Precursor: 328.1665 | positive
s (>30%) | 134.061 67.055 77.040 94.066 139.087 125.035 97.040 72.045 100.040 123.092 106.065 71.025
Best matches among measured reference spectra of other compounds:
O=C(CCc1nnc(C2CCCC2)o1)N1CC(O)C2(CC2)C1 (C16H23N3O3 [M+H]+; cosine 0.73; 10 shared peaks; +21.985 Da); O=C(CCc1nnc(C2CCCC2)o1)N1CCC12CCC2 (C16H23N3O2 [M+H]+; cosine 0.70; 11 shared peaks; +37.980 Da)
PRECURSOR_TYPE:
[M+H]+
Formula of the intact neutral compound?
C18H21N3O3
What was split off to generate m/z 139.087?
C11H11NO2
Index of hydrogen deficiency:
10
What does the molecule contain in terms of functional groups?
amide; benzene ring
Canonical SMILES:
C1CCC(c2nnc(CCC(=O)N3CCOc4ccccc43)o2)C1
Compound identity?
3-(5-cyclopentyl-1,3,4-oxadiazol-2-yl)-1-(3,4-dihydro-2H-1,4-benzoxazin-4-yl)propan-1-one
MS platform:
Bruker timsTOF Pro 2
Collision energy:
60 eV
CCS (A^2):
183.3
